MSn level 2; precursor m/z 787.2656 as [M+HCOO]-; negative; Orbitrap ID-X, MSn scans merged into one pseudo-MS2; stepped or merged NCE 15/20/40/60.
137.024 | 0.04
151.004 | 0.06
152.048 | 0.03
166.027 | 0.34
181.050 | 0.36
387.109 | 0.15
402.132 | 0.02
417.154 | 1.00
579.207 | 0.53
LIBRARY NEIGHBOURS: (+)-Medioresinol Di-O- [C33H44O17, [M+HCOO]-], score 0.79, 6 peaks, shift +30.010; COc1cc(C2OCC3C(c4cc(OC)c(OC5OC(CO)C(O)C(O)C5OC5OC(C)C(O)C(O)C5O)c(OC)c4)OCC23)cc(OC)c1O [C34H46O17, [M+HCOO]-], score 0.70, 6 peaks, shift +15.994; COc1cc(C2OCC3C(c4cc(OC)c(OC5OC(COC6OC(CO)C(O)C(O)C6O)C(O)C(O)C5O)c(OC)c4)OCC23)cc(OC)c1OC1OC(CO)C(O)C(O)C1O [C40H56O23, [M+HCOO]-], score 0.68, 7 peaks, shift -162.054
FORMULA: C34H46O18
NP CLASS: Shikimates and Phenylpropanoids > Lignans > Furofuranoid lignans
SMILES: COc1cc(C2OCC3C(c4cc(OC)c(OC5OC(CO)C(O)C(O)C5O)c(OC)c4)OCC23)cc(OC)c1OC1OC(CO)C(O)C(O)C1O
NAME: Liriodendrin
REPORTED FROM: Eleutherococcus senticosus, Viscum album, Kalopanax septemlobus, Sargentodoxa cuneata and 27 more
